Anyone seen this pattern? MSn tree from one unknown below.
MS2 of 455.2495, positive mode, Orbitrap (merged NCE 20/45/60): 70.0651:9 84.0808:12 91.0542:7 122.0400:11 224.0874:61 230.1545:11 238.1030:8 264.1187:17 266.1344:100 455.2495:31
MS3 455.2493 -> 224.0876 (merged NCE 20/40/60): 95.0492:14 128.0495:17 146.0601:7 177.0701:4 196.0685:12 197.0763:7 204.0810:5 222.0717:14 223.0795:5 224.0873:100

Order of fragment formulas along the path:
C30H32FN2O+ -(C15H21NO)-> C15H11FN+
Q: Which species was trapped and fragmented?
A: [M+H]+
Q: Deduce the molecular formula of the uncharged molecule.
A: C30H31FN2O
Q: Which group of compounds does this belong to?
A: Substituted pyrroles
Q: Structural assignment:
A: Fc1ccc(-n2cc(CCCCN3CCC4(CC3)OCc3ccccc34)c3ccccc32)cc1
Q: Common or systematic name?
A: Siramesine
